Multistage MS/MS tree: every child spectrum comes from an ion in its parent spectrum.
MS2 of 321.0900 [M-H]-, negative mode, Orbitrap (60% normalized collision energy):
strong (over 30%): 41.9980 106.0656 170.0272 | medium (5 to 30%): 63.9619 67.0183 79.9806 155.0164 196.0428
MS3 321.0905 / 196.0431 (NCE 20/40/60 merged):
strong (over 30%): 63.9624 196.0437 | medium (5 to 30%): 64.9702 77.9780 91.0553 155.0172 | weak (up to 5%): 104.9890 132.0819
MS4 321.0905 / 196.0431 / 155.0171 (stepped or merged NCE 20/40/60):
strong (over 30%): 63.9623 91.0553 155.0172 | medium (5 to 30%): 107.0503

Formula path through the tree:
C15H17N2O4S-, minus C6H7NO2 gives C9H10NO2S-, minus C2H3N gives C7H7O2S-
What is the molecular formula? C15H18N2O4S. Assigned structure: Cc1ccc(S(=O)(=O)NCCCNC(=O)c2ccco2)cc1.
